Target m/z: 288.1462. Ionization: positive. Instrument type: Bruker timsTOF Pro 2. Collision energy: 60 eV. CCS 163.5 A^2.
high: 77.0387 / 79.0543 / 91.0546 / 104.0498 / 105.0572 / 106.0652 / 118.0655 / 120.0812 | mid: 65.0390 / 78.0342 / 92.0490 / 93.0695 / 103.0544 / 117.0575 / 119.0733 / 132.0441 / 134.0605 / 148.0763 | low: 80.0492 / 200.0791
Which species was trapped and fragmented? [M+H]+
Formulas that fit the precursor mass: C14H17N5O2 (+2.4 ppm), C9H23FN3O4P (-7.3 ppm), C11H21N5O2S (-9.3 ppm); 18 CHNOPSFCl formulas within 10 ppm
Deduce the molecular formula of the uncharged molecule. C14H17N5O2
Product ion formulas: 120.0812 C8H10N+; 106.0652 C7H8N+; 105.0572 C7H7N+; 79.0543 C6H7+; 77.0387 C6H5+
Are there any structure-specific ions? 77.0387 = phenyl
Inferred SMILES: CN(C)c1cccc(C(=O)Nc2cnn(CC(N)=O)c2)c1
